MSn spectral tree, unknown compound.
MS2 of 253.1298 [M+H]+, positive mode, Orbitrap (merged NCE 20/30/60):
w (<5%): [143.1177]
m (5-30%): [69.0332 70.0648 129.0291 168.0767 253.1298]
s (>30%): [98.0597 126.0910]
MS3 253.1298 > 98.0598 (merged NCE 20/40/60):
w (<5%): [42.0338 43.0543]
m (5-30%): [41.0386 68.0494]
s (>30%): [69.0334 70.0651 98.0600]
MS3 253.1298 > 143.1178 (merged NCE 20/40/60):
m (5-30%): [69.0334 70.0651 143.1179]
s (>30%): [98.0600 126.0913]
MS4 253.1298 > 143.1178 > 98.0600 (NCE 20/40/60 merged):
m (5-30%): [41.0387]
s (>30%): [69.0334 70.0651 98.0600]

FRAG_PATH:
C11H17N4O3+ -(C6H9N3O2)-> C5H8NO+
C11H17N4O3+ -(C4H2N2O2)-> C7H15N2O+ -(C2H7N)-> C5H8NO+
Formula: C11H16N4O3
Smiles: C1CC(=O)N(CCCNC(=O)C2=NNC(=O)C2)C1
